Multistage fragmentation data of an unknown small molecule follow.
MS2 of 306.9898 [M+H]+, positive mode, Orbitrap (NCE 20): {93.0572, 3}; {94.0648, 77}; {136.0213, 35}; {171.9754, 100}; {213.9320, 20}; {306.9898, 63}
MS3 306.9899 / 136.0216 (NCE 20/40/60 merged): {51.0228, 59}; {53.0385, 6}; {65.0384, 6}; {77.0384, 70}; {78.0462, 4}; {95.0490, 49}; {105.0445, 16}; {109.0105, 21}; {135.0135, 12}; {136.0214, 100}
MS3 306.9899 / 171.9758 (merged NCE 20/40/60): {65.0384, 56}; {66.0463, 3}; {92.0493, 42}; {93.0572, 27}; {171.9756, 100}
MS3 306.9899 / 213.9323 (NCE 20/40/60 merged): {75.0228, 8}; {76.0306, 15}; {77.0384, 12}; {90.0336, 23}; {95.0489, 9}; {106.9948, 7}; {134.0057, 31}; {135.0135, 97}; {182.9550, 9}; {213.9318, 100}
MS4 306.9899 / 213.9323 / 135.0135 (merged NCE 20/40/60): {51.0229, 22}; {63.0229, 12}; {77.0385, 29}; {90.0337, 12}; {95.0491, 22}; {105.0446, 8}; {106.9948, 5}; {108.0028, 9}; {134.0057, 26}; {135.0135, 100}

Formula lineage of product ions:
C13H12BrN2S+, minus C6H6BrN gives C7H6NS+
C13H12BrN2S+, minus C7H5NS gives C6H7BrN+
C13H12BrN2S+, minus C6H7N gives C7H5BrNS+, minus Br gives C7H5NS+
1. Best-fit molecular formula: C13H11BrN2S
2. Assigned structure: S=C(Nc1ccccc1)Nc1ccccc1Br
